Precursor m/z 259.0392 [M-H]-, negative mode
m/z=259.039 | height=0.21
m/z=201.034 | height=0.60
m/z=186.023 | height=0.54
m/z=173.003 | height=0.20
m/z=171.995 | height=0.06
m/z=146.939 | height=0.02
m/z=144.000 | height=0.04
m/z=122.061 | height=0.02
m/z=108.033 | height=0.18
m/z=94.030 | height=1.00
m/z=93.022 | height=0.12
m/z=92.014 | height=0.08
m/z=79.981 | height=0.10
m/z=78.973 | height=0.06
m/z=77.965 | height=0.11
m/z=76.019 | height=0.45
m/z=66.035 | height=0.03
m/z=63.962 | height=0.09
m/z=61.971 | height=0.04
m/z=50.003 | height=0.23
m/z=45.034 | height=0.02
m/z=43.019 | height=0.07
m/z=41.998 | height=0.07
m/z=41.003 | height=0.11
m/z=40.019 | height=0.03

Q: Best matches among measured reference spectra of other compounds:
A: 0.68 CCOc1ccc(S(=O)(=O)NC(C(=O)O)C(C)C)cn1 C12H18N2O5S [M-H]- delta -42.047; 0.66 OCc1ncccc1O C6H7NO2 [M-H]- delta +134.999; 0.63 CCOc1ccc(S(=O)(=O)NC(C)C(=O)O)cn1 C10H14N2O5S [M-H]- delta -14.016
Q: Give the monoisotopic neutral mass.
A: 260.0467
Q: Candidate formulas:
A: C12H9ClN4O (0.0 ppm), C9H12N2O5S (-0.8 ppm), C8H18FO2PS2 (-2.0 ppm), C17H8O3 (-3.3 ppm), C8H10FN4O3P (-3.8 ppm); 21 CHNOPSFCl formulas within 5 ppm
Q: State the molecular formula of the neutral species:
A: C9H12N2O5S
Q: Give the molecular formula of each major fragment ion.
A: 201.034 C7H9N2O3S-, 186.023 C7H8NO3S-, 173.003 C5H5N2O3S-, 94.030 C5H4NO-, 76.019 C5H2N-
Q: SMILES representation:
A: CCOc1ccc(S(=O)(=O)NCC(=O)O)cn1
Q: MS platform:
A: Orbitrap ID-X, MSn scans merged into one pseudo-MS2
Q: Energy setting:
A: NCE 20/30/40/60 merged
